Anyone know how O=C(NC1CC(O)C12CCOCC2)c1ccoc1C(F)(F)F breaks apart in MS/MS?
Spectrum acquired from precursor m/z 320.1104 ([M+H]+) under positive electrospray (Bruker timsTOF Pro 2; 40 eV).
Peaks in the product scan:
67.0539 3 C5H7+
77.0385 10 C6H5+
79.0539 7 C6H7+
81.0694 2 C6H9+
91.0543 6 C7H7+
93.0700 13 C7H9+
95.0858 8 C7H11+
103.0545 4 C8H7+
105.0702 26 C8H9+
120.0082 9 C6H2NO2+
123.0809 8 C8H11O+
135.0051 9 C5H2F3O+
140.0143 9 C6H3FNO2+
160.0206 8 C6H4F2NO2+
163.0005 100 C6H2F3O2+
